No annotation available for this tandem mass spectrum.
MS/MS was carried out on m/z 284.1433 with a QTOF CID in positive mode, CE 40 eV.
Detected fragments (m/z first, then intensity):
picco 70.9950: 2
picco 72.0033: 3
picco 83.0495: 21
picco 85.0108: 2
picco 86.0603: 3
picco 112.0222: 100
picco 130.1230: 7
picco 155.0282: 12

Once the [M+H]+ adduct is accounted for, M = 284.1433 - 1.0073 = 283.1360 Da.
formula_candidates=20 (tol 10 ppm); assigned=C13H21N3O2S; error=+2.0 ppm; rdbe=5
How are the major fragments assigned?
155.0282 C6H7N2OS+, loss of C7H15NO
130.1230 C7H16NO+, loss of C6H6N2OS
112.0222 C5H6NS+, loss of C8H16N2O2
83.0495 C5H7O+, loss of C8H15N3OS
Fragment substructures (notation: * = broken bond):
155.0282 *C(=O)NCc1nc(C)cs1
130.1230 *N(CC)CC1CCOC1
112.0222 *Cc1nc(C)cs1
83.0495 *CC1CCOC1
Compound: O=C(NCc1nc(C)cs1)N(CC)CC1CCOC1; Formula: C13H21N3O2S
